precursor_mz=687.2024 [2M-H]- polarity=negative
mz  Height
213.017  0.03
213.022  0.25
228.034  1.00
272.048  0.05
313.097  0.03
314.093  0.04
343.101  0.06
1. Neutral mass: 344.1042
2. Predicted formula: C14H20N2O6S
3. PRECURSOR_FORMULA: C28H39N4O12S2-
4. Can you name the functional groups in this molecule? amide; sulfonamide; benzene ring
5. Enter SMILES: CONC(=O)CCCNS(=O)(=O)c1ccc2c(c1)OCCCO2
6. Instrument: Bruker timsTOF Pro 2
7. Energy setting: 60 eV
8. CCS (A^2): 238.6
